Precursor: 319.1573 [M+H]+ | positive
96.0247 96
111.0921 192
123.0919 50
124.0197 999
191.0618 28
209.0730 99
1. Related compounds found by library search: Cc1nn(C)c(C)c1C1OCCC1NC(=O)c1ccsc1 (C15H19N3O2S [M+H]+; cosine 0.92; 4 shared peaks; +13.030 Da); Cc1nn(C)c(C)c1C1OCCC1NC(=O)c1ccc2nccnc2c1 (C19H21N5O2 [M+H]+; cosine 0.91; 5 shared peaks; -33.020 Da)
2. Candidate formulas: C16H19FN4O2 (+2.6 ppm), C14H24FN2O3P (-2.6 ppm), C16H22N4OS (-4.4 ppm), C8H24ClFN8S (-5.3 ppm), C11H19F5N4O (+6.7 ppm); 36 CHNOPSFCl formulas within 10 ppm
3. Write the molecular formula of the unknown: C16H19FN4O2
4. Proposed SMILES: c1(C)c(C2OCCC2NC(=O)c2ccncc2F)c(C)nn1C
5. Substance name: 3-fluoro-N-[(2R,3S)-2-(1,3,5-trimethyl-1H-pyrazol-4-yl)oxolan-3-yl]pyridine-4-carboxamide
6. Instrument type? Bruker timsTOF Pro 2
7. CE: 40 eV
8. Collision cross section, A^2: 174.5
